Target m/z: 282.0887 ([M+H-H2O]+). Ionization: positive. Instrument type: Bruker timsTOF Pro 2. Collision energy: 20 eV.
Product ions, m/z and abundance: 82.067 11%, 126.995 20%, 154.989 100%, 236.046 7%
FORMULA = C14H18ClNO4
SMILES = CCOC1CC(O)(CNC(=O)c2ccc(Cl)c(O)c2)C1
